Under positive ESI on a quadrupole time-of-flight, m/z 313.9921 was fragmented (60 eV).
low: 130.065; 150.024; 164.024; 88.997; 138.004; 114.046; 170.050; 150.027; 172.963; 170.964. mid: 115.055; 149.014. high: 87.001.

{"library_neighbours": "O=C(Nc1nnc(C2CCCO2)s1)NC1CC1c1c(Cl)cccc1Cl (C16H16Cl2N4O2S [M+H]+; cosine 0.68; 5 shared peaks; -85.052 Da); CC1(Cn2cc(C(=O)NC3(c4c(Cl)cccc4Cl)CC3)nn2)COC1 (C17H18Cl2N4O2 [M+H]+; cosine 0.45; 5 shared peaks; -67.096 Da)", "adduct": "[M+H]+", "neutral_mass": "312.9843", "formula": "C12H9Cl2N3OS", "fragments": "130.065 C9H8N+, 115.055 C9H7+, 87.001 C2H3N2S+", "smiles": "O=C(NC1(c2ccc(Cl)c(Cl)c2)CC1)c1cnns1", "name": "N-[1-(3,4-dichlorophenyl)cyclopropyl]-1,2,3-thiadiazole-5-carboxamide"}
